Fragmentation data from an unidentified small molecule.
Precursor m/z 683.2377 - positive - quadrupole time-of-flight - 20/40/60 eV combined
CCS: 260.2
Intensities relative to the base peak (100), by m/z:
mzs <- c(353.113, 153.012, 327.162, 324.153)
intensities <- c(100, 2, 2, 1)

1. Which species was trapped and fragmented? [2M+Na]+
2. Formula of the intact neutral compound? C14H22N2O5S
3. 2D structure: COCC1(CCNS(=O)(=O)c2cc(C(=O)O)n(C)c2)CCC1
